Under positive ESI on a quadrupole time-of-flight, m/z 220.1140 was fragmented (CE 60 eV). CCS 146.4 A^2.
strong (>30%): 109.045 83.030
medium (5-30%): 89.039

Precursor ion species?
[M+H-CH3OH]+
Empirical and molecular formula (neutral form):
C14H18FNO2
Q: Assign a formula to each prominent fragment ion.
109.045 C7H6F+, 89.039 C7H5+
From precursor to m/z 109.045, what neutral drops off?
C6H9NO
Peaks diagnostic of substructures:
109.045 = fluorobenzyl
Structural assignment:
COCC1CCC1NC(=O)Cc1cccc(F)c1
